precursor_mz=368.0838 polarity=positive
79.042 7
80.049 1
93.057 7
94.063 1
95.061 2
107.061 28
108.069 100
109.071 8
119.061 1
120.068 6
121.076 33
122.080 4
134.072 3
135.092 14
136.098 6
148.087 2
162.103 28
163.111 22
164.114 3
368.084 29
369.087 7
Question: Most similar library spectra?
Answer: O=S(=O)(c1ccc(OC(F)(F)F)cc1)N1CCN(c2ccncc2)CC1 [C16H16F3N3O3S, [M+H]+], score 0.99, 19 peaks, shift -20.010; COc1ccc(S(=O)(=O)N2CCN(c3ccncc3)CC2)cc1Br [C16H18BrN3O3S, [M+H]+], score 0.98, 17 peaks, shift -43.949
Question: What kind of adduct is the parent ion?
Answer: [M+H]+
Question: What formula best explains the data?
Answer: C16H18ClN3O3S
Question: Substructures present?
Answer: methoxy; sulfonamide; benzene ring; pyridine; piperazine; aryl chloride
Question: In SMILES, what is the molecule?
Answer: COc1ccc(S(=O)(=O)N2CCN(c3ccncc3)CC2)cc1Cl
Question: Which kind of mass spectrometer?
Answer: Bruker timsTOF Pro 2
Question: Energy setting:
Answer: 40 eV
Question: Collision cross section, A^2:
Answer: 188.1
